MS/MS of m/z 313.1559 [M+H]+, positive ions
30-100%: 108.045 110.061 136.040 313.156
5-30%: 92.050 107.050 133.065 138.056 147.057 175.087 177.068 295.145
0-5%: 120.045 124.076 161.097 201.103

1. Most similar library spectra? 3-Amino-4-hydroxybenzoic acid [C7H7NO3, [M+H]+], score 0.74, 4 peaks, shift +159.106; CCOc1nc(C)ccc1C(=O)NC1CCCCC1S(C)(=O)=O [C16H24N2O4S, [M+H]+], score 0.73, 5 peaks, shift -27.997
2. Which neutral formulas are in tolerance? C8H21FN8O2S (-1.9 ppm), C18H20N2O3 (+3.9 ppm), C12H21N6O2P (+7.2 ppm); 37 CHNOPSFCl formulas within 10 ppm
3. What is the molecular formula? C18H20N2O3
4. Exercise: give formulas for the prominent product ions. 136.040 C7H6NO2+; 133.065 C9H9O+; 110.061 C6H8NO+; 108.045 C6H6NO+; 92.050 C6H6N+
5. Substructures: amide; phenol; benzene ring; pyridine; piperidine
6. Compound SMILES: n1c(C)cc(C(=O)N2CCC(c3ccc(O)cc3)CC2)cc1O
7. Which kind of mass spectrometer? Bruker timsTOF Pro 2
8. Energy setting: 40 eV
